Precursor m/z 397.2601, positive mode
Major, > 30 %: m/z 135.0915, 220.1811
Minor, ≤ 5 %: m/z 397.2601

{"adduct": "[M+H]+", "candidate_formulas": "C14H34FN8O2P (+0.5 ppm), C23H32N4O2 (+0.8 ppm), C16H32N10S (-1.0 ppm); 22 CHNOPSFCl formulas within 5 ppm", "formula": "C23H32N4O2", "smiles": "COc1ccc(CCNC(=O)N(Cc2cc(C3CC3)n(C)n2)C2CCCC2)cc1", "instrument": "Orbitrap ID-X", "collision_energy": "NCE 15/20/60 merged"}
